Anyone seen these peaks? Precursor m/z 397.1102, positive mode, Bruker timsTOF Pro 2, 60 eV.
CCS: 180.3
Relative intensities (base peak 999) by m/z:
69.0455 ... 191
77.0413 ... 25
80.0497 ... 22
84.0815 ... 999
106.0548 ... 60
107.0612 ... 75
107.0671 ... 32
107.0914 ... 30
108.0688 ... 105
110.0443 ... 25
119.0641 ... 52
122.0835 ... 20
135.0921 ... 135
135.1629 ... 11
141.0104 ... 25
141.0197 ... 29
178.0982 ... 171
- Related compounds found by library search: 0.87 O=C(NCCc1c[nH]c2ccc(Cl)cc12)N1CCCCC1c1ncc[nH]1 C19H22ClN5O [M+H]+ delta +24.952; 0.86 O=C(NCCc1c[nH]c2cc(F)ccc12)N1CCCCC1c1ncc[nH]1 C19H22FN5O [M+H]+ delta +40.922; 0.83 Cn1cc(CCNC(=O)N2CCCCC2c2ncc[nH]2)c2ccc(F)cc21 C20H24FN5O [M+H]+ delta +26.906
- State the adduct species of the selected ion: [M+H]+
- Mass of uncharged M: 396.1023
- Possible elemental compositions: C17H21ClN4O3S (+1.6 ppm), C10H20F3N4O7P (+1.9 ppm), C22H18ClFN2O2 (-2.9 ppm), C16H26Cl2F4S (-9.9 ppm); 199 CHNOPSFCl formulas within 10 ppm
- Chemical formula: C17H21ClN4O3S
- Diagnostic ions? 84.0815 = tetrahydropyridinium (piperidine type)
- Total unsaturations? 9
- Substructures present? sulfone; urea; benzene ring; piperidine; imidazole; aryl chloride
- SMILES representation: CS(=O)(=O)c1ccc(CNC(=O)N2CCCCC2c2ncc[nH]2)cc1Cl
